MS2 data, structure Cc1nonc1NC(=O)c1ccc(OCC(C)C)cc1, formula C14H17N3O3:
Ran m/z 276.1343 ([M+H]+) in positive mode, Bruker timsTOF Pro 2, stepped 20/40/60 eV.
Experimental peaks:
#mass	rel. int.
93.0346	18
121.0295	100
177.0920	75
276.1350	3
